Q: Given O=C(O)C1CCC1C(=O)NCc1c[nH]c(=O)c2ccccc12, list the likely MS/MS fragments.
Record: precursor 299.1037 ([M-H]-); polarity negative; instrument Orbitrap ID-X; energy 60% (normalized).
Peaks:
# ProductMz | Int.
41.003 | 0.05
41.998 | 0.71
52.019 | 0.03
67.019 | 0.05
70.030 | 0.05
71.014 | 0.11
80.050 | 0.02
81.035 | 0.91
96.993 | 0.05
98.061 | 0.28
124.041 | 0.11
125.025 | 0.30
142.051 | 0.56
143.035 | 1.00
